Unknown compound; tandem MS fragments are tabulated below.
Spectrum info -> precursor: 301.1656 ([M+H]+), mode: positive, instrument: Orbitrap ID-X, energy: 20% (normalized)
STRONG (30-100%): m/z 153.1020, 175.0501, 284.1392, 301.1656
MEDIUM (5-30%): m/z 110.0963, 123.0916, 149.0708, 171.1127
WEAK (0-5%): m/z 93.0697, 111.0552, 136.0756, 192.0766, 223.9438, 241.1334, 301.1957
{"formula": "C16H20N4O2", "smiles": "Cn1cc(-c2ccoc2C(=O)N2CC3CCCC3(N)C2)cn1"}
